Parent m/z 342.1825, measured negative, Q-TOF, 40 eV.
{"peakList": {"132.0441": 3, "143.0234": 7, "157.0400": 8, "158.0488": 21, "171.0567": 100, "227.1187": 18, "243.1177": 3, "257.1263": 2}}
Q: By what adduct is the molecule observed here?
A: [M-H]-
Q: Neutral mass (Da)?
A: 343.1896
Q: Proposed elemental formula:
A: C19H25N3O3
Q: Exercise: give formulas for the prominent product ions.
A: 227.1187 C14H15N2O-, 171.0567 C10H7N2O-, 158.0488 C9H6N2O-, 157.0400 C9H5N2O-, 143.0234 C8H3N2O-
Q: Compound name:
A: 2-{1-[(3-cyano-4-methoxyphenyl)methyl]piperidin-4-yl}-N-cyclopropyl-2-hydroxyacetamide
Q: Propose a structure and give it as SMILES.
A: COc1ccc(CN2CCC(C(O)C(=O)NC3CC3)CC2)cc1C#N
